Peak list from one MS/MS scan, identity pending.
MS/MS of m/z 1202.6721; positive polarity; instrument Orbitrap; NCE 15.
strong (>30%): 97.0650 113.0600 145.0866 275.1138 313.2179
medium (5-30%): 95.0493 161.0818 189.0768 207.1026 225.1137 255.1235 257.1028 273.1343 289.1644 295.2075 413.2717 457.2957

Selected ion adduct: [M+NH4]+
Formula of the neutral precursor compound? C60H96O23
Which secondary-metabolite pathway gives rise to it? Terpenoids > Steroids > Pregnane steroids
Can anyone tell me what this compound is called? Hoodigoside G
Assigned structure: CC=C(C)C(=O)OC1CC2C(CC=C3CC(OC4CC(OC)C(OC5CC(OC)C(OC6OC(C)C(OC7CC(OC)C(OC8OC(CO)C(O)C(O)C8O)C(C)O7)C(OC)C6O)C(C)O5)C(C)O4)CCC32C)C2(O)CCC(C(C)=O)C12C
Reported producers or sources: Hoodia gordonii
